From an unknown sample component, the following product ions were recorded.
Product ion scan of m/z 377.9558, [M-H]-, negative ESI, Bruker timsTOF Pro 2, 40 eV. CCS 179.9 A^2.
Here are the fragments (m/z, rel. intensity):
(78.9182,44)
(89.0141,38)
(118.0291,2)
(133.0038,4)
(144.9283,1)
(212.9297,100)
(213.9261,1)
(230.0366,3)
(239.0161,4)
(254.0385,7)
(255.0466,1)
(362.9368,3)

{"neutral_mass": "378.9626", "precursor_ion": "C14H9BrN3O3S-", "fragments": "254.0385 C13H8N3OS-; 78.9182 Br-", "diagnostic_ions": "78.9182 = bromide", "formula": "C14H10BrN3O3S", "rdbe": "11", "groups": "amide, methoxy, benzene ring, furan, aryl bromide", "smiles": "COc1ccc(-c2nsc(NC(=O)c3ccoc3Br)n2)cc1", "name": "2-bromo-N-[3-(4-methoxyphenyl)-1,2,4-thiadiazol-5-yl]furan-3-carboxamide"}
